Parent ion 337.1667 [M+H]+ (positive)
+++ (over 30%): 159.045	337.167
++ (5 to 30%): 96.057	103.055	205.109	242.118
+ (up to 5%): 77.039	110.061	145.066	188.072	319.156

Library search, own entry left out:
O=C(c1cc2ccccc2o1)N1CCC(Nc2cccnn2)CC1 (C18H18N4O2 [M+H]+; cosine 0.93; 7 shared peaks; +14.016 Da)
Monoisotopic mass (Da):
336.1586
Q: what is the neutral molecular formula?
C19H20N4O2
Which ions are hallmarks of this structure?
77.039 = phenyl
Can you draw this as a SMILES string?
Cc1cccc2cc(C(=O)N3CCC(Nc4cccnn4)CC3)oc12
Which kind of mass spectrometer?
Bruker timsTOF Pro 2
Which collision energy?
20/40/60 eV combined
CCS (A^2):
180.9
